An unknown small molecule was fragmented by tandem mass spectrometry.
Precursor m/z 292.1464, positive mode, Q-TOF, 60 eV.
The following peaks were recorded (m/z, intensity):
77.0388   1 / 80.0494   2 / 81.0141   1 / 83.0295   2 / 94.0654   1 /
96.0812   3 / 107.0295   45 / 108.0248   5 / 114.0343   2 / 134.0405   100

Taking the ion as [M+H]+, the neutral mass is 292.1464 - 1.0073 = 291.1391 Da.
Accurate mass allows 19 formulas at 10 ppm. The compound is C15H18FN3O2 (+2.8 ppm, 8 rings plus double bonds).
Main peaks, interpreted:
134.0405 C8H5FN+, loss of C7H14N2O2
107.0295 C7H4F+, loss of C8H15N3O2
96.0812 C6H10N+, loss of C9H9FN2O2
The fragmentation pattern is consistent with N#Cc1ccc(CN2CCCC(O)(CC(N)=O)C2)cc1F, formula C15H18FN3O2.
